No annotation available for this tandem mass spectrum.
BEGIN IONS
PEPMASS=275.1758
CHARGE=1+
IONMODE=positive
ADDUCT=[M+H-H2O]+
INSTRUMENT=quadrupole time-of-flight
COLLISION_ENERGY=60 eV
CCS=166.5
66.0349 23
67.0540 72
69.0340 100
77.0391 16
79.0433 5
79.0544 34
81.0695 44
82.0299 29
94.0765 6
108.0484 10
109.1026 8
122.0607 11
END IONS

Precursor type [M+H-H2O]+; M(neutral) = 275.1758 + 17.0033 = 292.1791 Da.
The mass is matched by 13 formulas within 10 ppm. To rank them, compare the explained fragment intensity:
C16H24N2O3 +1.4 ppm, 97%
C10H25N6O2P +4.9 ppm, 97%
C9H21FN8O2 +6.6 ppm, 97%
C9H24N8OS -1.0 ppm, 92%
C13H25FN2O4 -2.6 ppm, 90%
Candidate C16H24N2O3 preferred (+1.4 ppm, RDBE 6); candidates such as C10H25N6O2P achieve the same coverage only with more heteroatom kinds.
Interpretation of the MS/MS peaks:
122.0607 C7H8NO+, loss of C9H15NO
109.1026 C8H13+, loss of C8H10N2O2
94.0765 C7H10+, loss of C9H13N2O2
82.0299 C4H4NO+, loss of C12H19NO
81.0695 C6H9+, loss of C10H14N2O2
79.0544 C6H7+, loss of C10H16N2O2
69.0340 C4H5O+, loss of C12H18N2O
67.0540 C5H7+, loss of C11H16N2O2
66.0349 C4H4N+, loss of C12H19NO2
Matched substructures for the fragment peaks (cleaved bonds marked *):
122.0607 *c1c(C)noc1C1CC1
109.1026 *CC(*)C1CCCCC1
94.0765 *C(*)C1CCCCC1
82.0299 *c1onc(C)c1*
Spectrum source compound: Cc1noc(C2CC2)c1C(=O)NCC(O)C1CCCCC1, C16H24N2O3.
